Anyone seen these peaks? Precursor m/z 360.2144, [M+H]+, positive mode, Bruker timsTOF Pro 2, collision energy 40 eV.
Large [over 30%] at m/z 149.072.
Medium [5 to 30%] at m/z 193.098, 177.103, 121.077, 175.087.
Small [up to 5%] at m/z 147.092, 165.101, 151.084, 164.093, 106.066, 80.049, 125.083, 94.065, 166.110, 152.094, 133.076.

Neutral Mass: 359.2070
Precursor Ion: C17H26N7O2+
Fragments: 193.098 C10H13N2O2+; 177.103 C10H13N2O+; 175.087 C10H11N2O+; 149.072 C8H9N2O+; 121.077 C7H9N2+
Formula: C17H25N7O2
Smiles: Cc1n[nH]c(N2CCN(C(=O)c3c4c(nn3C)C(C)OC(C)C4)CC2)n1
